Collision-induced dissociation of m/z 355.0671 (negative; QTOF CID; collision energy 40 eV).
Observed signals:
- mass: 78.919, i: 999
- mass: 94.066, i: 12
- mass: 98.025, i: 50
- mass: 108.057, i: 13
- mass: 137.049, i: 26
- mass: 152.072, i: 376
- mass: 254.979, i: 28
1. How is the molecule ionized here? [M-H]-
2. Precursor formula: C15H20BrN2O3-
3. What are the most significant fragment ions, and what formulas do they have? 152.072 C8H10NO2-; 98.025 C4H4NO2-; 78.919 Br-
4. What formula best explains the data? C15H21BrN2O3
5. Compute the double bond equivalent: 6
6. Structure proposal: CCOC1CC(CO)(NC(=O)c2ccncc2Br)C1(C)C
